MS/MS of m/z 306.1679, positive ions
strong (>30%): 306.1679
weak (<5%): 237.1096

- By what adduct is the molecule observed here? [M+Na]+
- Molecular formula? C15H25NO4
- The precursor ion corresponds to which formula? C15H25NNaO4+
- Total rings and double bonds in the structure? 4
- What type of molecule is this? Carbonyl compounds
- Output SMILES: CC(C(=O)CCCCC(O)C(C)O)C(=O)N1C=CCC1
- Instrument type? Orbitrap ID-X
- CE: merged NCE 20/45/60
